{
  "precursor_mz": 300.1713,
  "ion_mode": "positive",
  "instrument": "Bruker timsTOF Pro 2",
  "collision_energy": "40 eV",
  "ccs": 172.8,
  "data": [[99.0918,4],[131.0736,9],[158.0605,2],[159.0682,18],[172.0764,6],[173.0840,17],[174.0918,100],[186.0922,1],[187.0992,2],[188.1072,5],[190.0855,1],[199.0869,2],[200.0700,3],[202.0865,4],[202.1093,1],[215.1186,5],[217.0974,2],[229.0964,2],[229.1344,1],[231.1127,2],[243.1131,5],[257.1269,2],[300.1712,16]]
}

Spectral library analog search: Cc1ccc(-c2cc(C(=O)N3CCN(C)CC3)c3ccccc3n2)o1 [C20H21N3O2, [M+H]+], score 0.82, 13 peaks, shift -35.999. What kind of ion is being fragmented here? [M+H]+. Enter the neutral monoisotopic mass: 299.1634. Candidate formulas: C8H23FN7O2P (+1.8 ppm), C17H21N3O2 (+2.2 ppm), C16H26ClNO2 (-4.0 ppm); 22 CHNOPSFCl formulas within 10 ppm. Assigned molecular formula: C17H21N3O2. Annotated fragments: 174.0918 C11H12NO+; 173.0840 C11H11NO+; 159.0682 C10H9NO+. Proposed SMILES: COc1ccc2nc(C)cc(C(=O)N3CCNCC3C)c2c1.
